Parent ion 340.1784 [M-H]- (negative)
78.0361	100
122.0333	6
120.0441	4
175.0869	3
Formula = C18H23N5O2
Fragments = 175.0869 C10H11N2O-, 120.0441 C7H6NO-, 78.0361 C5H4N-
Smiles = C1CN(C(=O)c2cnn(C(C)C)c2)CCC1NC(=O)c1cccnc1
Name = N-{1-[1-(propan-2-yl)-1H-pyrazole-4-carbonyl]piperidin-4-yl}pyridine-3-carboxamide
Instrument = Bruker timsTOF Pro 2
Collision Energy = 60 eV
Ccs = 195.8
